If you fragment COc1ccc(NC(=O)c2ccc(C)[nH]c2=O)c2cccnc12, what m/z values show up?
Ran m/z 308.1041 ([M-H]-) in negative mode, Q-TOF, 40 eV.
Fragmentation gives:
# Abundant, 30-100%
158.0488 [C9H6N2O-]
# Less abundant, 5-30%
107.0376 [C6H5NO-] / 293.0808 [C16H11N3O3-]
# Low abundance, 0-5%
135.0331 [C7H5NO2-]
